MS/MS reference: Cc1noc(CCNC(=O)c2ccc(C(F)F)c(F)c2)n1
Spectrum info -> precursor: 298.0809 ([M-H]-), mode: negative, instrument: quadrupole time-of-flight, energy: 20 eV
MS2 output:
dominant, over 30%: 97.0405 [C4H5N2O-], 188.0327 [C8H5F3NO-]
